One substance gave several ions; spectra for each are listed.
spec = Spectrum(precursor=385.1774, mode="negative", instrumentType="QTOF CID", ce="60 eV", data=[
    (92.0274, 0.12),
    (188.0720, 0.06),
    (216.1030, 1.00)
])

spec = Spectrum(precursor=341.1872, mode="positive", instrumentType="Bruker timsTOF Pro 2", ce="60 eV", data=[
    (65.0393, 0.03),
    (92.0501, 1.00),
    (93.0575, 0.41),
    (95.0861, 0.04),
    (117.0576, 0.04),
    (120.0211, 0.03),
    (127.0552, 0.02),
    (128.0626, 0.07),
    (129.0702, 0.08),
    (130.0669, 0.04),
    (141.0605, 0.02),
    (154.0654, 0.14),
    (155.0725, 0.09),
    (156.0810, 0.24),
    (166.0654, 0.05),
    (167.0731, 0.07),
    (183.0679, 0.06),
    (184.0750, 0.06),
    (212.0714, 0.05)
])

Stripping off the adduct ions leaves 340.1792 from 385.1774 as [M+HCOO]-; 340.1799 from 341.1872 as [M+H]+.
Determine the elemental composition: C20H24N2O3
Main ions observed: from the [M+HCOO]- precursor, 216.1030 C13H14NO2-; 188.0720 C11H10NO2-; 92.0274 C6H4O-
What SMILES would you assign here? O=C(NC1CCCCC1CO)c1cccc(OCc2cccnc2)c1
